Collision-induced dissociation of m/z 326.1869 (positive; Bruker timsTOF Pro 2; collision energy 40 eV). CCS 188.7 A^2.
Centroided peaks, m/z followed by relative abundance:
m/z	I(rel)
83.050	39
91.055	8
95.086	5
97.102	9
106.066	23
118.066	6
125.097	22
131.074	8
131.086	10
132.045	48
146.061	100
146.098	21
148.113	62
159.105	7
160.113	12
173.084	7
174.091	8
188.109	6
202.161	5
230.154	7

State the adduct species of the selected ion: [M+H]+
Q: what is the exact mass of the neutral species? 325.1790
Best-matching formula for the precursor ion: C19H24N3O2+
Main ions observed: 148.113 C10H14N+; 146.061 C9H8NO+; 132.045 C8H6NO+; 106.066 C7H8N+; 83.050 C5H7O+
m/z 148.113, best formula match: C10H14N+
m/z 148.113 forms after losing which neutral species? C9H10N2O2
Diagnostic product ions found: 91.055 = benzyl/tropylium
Top-ranked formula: C19H23N3O2
Calc. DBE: 10
Substructures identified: amide; benzene ring; pyrimidine
Q: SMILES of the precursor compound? O=C(Nc1cccc(Cn2cccnc2=O)c1)C1C(C)(C)C1(C)C
